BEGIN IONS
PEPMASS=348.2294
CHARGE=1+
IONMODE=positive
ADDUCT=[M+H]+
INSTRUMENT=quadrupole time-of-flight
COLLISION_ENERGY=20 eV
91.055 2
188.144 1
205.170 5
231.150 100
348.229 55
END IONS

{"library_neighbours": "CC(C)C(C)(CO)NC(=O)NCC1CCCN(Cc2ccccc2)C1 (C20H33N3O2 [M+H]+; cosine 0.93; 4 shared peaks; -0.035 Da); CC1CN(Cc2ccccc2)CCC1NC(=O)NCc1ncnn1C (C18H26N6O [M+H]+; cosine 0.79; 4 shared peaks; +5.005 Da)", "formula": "C19H29N3O3", "rdbe": "7", "smiles": "CC(NC(=O)NCC1(CO)COC1)C1CCN(Cc2ccccc2)C1"}
